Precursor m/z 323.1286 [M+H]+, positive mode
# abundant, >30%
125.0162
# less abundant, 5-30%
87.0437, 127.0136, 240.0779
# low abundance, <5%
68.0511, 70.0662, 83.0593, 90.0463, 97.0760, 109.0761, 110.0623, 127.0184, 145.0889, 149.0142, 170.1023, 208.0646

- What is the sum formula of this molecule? C15H19ClN4O2
- Formula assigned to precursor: C15H20ClN4O2+
- Major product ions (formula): 240.0779 C12H15ClNO2+; 145.0889 C10H11N+; 125.0162 C7H6Cl+; 87.0437 C4H7O2+; 68.0511 C4H6N+
- Identify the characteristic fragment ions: 125.0162 = chlorobenzyl
- Proposed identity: 4-{[(3-chlorophenyl)methyl][(1-methyl-1H-1,2,3-triazol-4-yl)methyl]amino}butanoic acid
- Structure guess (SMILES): Cn1cc(CN(CCCC(=O)O)Cc2cccc(Cl)c2)nn1
- Instrument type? Bruker timsTOF Pro 2
- Energy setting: 40 eV
- Collision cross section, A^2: 171.6
